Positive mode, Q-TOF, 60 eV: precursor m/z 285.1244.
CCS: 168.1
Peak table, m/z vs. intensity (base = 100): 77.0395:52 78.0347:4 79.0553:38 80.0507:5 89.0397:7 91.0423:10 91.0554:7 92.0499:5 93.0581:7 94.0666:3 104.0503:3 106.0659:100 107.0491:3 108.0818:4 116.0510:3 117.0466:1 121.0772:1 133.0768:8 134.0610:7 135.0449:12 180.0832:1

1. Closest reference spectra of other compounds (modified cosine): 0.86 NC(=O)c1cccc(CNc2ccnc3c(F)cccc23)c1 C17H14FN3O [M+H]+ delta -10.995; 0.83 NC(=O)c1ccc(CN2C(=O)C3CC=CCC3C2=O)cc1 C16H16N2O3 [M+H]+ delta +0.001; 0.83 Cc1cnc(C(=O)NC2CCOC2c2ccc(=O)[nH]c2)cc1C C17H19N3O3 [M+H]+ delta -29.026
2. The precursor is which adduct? [M+H]+
3. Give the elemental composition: C16H16N2O3
4. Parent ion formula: C16H17N2O3+
5. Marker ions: 91.0554 = benzyl/tropylium, 77.0395 = phenyl
6. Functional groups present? carboxylic acid; amide; benzene ring; pyridine
7. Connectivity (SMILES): Cc1ccc(C(=O)NCc2cccc(C(=O)O)c2)c(C)n1
8. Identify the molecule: 3-{[(2,6-dimethylpyridin-3-yl)formamido]methyl}benzoic acid
